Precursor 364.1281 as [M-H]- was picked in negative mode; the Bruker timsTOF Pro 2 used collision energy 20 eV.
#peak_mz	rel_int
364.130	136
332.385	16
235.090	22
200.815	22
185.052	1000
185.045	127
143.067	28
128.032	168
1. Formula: C18H18F3N3O2
2. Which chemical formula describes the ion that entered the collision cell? C18H17F3N3O2-
3. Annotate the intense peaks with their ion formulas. 128.032 C6H4F2N-
4. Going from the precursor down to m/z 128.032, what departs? C12H13FN2O2
5. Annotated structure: CN(CC(=O)NCC(=O)Nc1ccc(F)c(F)c1)Cc1ccc(F)cc1
